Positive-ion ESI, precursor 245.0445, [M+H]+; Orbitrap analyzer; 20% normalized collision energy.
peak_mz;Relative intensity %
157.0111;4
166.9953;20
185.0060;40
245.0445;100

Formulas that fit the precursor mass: C13H8O5 (+0.2 ppm), C5H10ClFN4O4 (-1.0 ppm), C7H14Cl2N2O3 (-3.8 ppm); 12 CHNOPSFCl formulas within 5 ppm
Identify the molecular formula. C13H8O5
Total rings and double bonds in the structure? 10
